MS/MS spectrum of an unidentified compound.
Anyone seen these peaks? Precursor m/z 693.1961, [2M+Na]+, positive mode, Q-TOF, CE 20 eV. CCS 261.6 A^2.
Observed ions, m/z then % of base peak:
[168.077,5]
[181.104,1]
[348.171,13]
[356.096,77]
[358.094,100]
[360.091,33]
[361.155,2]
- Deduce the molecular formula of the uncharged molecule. C16H18ClN3O3
- Top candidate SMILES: O=C(Cc1noc(-c2ccc(O)c(Cl)c2)n1)NC1CCCCC1
